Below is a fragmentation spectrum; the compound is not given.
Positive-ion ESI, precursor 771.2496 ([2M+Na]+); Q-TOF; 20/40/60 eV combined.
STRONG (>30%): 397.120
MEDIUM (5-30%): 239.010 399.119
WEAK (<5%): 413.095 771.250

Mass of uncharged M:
374.1300
Give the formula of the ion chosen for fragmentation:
C38H44N4NaO8S2+
Formula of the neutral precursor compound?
C19H22N2O4S
Hydrogen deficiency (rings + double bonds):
10
Functional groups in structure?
amide, sulfonamide, benzene ring, furan
Please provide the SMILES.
CNS(=O)(=O)c1ccc(C(=O)N2CC3CCCCC32c2ccccc2)o1
Name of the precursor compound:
N-methyl-5-{6-phenyl-7-azabicyclo[4.2.0]octane-7-carbonyl}furan-2-sulfonamide
